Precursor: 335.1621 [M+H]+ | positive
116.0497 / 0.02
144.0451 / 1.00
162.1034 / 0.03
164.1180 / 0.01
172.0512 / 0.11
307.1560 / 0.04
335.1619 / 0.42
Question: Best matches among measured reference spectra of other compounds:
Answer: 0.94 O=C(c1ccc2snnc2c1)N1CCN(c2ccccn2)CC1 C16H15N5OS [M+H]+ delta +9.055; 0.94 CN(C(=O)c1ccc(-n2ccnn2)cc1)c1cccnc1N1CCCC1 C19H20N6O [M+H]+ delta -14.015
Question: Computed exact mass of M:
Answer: 334.1542
Question: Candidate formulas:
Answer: C20H21F3O (+1.1 ppm), C18H18N6O (+1.8 ppm), C14H26N2O5S (-4.2 ppm), C12H20F2N6O3 (-5.0 ppm); 50 CHNOPSFCl formulas within 10 ppm
Question: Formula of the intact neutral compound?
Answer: C18H18N6O
Question: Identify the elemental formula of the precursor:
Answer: C18H19N6O+
Question: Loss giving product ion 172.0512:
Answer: C9H13N3
Question: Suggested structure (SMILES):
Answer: O=C(c1ccc(-n2ccnn2)cc1)N1CCCCC1c1ncccn1
Question: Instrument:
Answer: Bruker timsTOF Pro 2
Question: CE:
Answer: 20 eV
Question: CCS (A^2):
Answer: 182.5
